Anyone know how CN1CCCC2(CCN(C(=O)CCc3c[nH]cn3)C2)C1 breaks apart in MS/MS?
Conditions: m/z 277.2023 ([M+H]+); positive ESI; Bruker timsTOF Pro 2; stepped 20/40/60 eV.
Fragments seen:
- 81.045 (85)
- 95.061 (37)
- 123.056 (80)
- 124.112 (8)
- 126.128 (9)
- 138.128 (5)
- 155.155 (94)
- 277.203 (100)
Ion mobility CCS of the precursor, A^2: 171.6
